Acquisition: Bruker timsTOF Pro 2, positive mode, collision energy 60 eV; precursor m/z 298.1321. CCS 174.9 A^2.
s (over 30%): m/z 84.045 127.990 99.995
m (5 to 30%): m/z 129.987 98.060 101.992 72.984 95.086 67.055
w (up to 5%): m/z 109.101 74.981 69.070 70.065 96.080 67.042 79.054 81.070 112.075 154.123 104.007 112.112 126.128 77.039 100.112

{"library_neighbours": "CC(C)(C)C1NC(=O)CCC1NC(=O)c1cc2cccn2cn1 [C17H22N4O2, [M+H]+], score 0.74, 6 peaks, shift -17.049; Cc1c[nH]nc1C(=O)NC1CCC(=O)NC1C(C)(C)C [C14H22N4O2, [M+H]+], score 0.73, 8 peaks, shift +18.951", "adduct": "[M+H]+", "neutral_mass": "297.1244", "formula": "C14H20ClN3O2", "precursor_ion": "C14H21ClN3O2+", "fragments": "127.990 C5H3ClNO+, 109.101 C8H13+, 99.995 C4H3ClN+, 98.060 C5H8NO+, 95.086 C7H11+, 84.045 C4H6NO+, 67.055 C5H7+", "smiles": "CC(C)(C)C1NC(=O)CCC1NC(=O)c1cc(Cl)c[nH]1", "name": "N-[(2S,3R)-2-tert-butyl-6-oxopiperidin-3-yl]-4-chloro-1H-pyrrole-2-carboxamide"}
